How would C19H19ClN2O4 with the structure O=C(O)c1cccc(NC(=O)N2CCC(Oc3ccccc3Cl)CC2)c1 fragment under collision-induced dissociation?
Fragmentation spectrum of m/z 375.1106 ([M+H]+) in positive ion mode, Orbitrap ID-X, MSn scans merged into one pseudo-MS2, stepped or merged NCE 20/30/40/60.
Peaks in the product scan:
84.0806 999 C5H10N+
375.1099 369 C19H20ClN2O4+
247.1076 350 C13H15N2O3+
56.0493 315 C3H6N+
212.0837 252 C11H15ClNO+
238.0629 177 C12H13ClNO2+
55.0540 149 C4H7+
67.0540 111 C5H7+
110.0599 94 C6H8NO+
146.0235 82 C8H4NO2+
205.0607 71 C10H9N2O3+
120.0443 52 C7H6NO+
